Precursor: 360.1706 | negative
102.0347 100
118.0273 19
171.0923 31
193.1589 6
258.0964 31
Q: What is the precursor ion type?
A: [M-H]-
Q: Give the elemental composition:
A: C22H23N3O2
Q: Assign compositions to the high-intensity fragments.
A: 171.0923 C11H11N2-; 102.0347 C7H4N-
Q: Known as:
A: 1-[(3-cyanophenyl)methyl]-3-[(2R,4R)-2-methyl-3,4-dihydro-2H-1-benzopyran-4-yl]-1-(prop-2-en-1-yl)urea
Q: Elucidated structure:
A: C=CCN(Cc1cccc(C#N)c1)C(=O)NC1CC(C)Oc2ccccc21
Q: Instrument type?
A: Bruker timsTOF Pro 2
Q: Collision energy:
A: 40 eV
Q: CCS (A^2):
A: 208.7
